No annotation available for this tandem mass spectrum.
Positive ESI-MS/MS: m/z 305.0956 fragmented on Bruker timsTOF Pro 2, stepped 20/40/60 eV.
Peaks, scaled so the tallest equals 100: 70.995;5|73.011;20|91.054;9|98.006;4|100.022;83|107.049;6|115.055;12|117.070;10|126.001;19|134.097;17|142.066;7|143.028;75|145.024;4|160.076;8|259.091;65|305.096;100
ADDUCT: [M+H]+
PRECURSOR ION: C15H17N2O3S+
FORMULA: C15H16N2O3S
GROUPS: carboxylic acid; amide; benzene ring; thiazole
SMILES: CCC(NC(=O)c1scnc1C)(C(=O)O)c1ccccc1
NAME: 2-[(4-methyl-1,3-thiazol-5-yl)formamido]-2-phenylbutanoic acid
